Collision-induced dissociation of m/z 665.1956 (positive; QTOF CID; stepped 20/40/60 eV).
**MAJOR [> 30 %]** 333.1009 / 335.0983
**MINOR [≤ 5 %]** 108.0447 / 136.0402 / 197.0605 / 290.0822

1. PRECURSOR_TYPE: [2M+H]+
2. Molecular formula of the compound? C17H17ClN2O3
3. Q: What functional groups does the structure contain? amide, methoxy, benzene ring, pyridine, aryl chloride
4. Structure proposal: COc1ccc(Cl)c2c1N(C(=O)c1cccc(=O)n1C)CCC2
